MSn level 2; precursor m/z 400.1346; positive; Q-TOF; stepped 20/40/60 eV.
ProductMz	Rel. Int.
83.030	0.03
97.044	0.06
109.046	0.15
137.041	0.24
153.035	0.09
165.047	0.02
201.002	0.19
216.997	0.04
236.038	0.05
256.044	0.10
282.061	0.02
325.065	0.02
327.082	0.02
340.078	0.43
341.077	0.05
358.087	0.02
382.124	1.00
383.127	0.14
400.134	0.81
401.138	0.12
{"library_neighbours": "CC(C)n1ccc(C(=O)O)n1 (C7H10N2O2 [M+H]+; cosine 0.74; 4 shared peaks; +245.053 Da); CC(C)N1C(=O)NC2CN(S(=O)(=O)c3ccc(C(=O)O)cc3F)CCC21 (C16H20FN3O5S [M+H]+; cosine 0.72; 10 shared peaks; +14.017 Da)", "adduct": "[M+H]+", "formula": "C17H22FN3O5S", "fragments": "382.124 C17H21FN3O4S+, 340.078 C14H15FN3O4S+, 201.002 C8H6FO3S+", "neutral_losses": "H2O (water) to 382.124", "groups": "carboxylic acid, sulfonamide, urea, benzene ring, piperidine, aryl fluoride", "smiles": "C1C2NC(=O)N(C(C)C)C2CCN1S(=O)(=O)c1cc(C)cc(C(=O)O)c1F"}
